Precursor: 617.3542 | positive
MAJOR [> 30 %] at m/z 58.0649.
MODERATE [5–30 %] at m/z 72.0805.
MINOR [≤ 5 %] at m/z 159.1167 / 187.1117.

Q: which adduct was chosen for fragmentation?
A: [M+H]+
Q: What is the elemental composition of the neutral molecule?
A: C32H48N4O8
Q: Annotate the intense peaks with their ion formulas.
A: 72.0805 C4H10N+; 58.0649 C3H8N+
Q: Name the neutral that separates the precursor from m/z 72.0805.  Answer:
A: C28H39N3O8
Q: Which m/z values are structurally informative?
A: 58.0649 = dimethyliminium
Q: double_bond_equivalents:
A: 11
Q: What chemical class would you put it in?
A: Phenylpropanoids and polyketides > Macrolactams
Q: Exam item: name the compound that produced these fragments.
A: alvespimycin
Q: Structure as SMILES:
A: COC1C=CC=C(C)C(=O)NC2=CC(=O)C(NCCN(C)C)=C(CC(C)CC(OC)C(O)C(C)C=C(C)C1OC(N)=O)C2=O
Q: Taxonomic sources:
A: Trichosanthes kirilowii, Cullen corylifolium
Q: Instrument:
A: Orbitrap ID-X
Q: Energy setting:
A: NCE 20/30/60 merged
